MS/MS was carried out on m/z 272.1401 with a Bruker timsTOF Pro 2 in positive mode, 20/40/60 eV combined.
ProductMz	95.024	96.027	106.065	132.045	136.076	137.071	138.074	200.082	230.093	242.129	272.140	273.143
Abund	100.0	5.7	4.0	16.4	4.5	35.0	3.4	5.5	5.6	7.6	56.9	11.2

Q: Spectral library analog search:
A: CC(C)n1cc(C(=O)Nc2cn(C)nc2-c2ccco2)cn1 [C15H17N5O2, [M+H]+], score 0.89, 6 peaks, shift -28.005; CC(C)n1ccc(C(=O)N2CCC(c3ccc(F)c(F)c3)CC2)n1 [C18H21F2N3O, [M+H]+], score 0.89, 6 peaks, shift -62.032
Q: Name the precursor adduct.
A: [M+H]+
Q: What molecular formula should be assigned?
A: C15H17N3O2
Q: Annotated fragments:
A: 242.129 C14H16N3O+, 230.093 C12H12N3O2+, 200.082 C11H10N3O+, 137.071 C7H9N2O+, 136.076 C8H10NO+, 132.045 C8H6NO+, 106.065 C7H8N+, 95.024 C4H3N2O+
Q: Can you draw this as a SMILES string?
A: CC(C)n1cc(C(=O)Nc2ccc3c(c2)COC3)cn1
